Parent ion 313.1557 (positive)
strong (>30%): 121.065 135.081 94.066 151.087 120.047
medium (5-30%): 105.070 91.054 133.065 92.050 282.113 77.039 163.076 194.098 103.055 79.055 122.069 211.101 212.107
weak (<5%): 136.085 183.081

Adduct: [M+H]+
Formula: C18H20N2O3
Smiles: CNC(=O)c1cccc(NC(=O)CCc2cccc(OC)c2)c1
Instrument: Bruker timsTOF Pro 2
Collision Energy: 40 eV
